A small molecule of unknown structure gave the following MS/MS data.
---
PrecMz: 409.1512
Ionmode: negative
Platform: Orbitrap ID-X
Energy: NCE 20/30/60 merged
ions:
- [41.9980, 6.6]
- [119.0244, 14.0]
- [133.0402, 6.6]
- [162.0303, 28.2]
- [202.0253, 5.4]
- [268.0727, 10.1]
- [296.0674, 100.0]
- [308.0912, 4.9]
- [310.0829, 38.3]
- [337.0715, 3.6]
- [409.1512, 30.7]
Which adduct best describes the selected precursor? [M-H]-
What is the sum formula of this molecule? C21H22N4O5
Functional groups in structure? amide, benzene ring, pyridine, pyrimidine
Write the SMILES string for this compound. CC(C)(C)NC(=O)Cn1c(=O)n(Cc2ccc3c(c2)OCO3)c(=O)c2ncccc21
